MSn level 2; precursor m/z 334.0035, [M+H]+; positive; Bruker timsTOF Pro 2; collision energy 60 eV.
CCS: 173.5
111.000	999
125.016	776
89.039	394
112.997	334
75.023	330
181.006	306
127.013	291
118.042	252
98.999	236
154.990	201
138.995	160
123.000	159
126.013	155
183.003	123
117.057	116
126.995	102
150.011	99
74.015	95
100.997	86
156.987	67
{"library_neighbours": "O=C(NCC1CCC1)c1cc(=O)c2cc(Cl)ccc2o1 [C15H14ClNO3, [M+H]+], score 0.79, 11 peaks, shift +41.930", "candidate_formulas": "C15F5N3O (+0.2 ppm), C8H8F4N3O3PS (+0.6 ppm), C16H9Cl2NO3 (+0.8 ppm), C8H5F5N3O4P (+7.3 ppm); 96 CHNOPSFCl formulas within 10 ppm", "formula": "C16H9Cl2NO3", "fragments": "181.006 C9H6ClO2+; 138.995 C7H4ClO+; 125.016 C7H6Cl+; 111.000 C6H4Cl+; 75.023 C6H3+", "smiles": "O=C(Nc1ccccc1Cl)c1cc(=O)c2cc(Cl)ccc2o1", "name": "6-chloro-N-(2-chlorophenyl)-4-oxo-4H-chromene-2-carboxamide"}
